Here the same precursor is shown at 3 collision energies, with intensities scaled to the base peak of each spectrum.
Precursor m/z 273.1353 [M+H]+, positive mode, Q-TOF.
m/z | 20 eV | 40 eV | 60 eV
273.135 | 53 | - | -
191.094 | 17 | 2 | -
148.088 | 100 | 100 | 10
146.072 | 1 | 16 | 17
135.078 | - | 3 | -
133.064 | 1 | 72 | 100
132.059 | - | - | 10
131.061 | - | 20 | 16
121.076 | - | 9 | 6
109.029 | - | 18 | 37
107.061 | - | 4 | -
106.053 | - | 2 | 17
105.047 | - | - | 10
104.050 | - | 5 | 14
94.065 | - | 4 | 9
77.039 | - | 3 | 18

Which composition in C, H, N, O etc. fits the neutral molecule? C14H16N4O2. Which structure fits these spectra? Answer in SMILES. Cc1ccoc1C(=O)N1CCCC1c1ccc(N)nn1.
